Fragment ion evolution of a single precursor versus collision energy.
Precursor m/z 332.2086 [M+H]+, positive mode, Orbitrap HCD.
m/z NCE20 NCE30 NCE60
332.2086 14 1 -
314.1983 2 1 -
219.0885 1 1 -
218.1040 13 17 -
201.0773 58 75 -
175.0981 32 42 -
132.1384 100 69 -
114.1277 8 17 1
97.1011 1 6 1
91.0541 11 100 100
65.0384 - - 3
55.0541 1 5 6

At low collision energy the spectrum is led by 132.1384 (C7H18NO+); at high energy, 91.0541 (C7H7+) takes over.
formula	C17H25N5O2
smiles	CCC(CC)(CO)CNC(=O)Nc1ncn(Cc2ccccc2)n1
